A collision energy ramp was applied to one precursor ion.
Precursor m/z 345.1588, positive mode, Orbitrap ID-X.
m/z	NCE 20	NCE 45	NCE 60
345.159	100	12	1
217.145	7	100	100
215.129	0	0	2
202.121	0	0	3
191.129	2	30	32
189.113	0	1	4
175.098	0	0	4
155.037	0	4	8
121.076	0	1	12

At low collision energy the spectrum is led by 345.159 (C17H22ClN6+); at high energy, 217.145 (C12H17N4+) takes over.
adduct	[M+H]+
fragments	217.145 C12H17N4+; 191.129 C10H15N4+; 121.076 C7H9N2+
formula	C17H21ClN6
name	4-[4-(3-CHLOROPYRIDIN-4-YL)PIPERAZIN-1-YL]-6-(PYRROLIDIN-1-YL)PYRIMIDINE
smiles	C1CN(c2cc(N3CCCC3)ncn2)CCN1c1ccncc1Cl
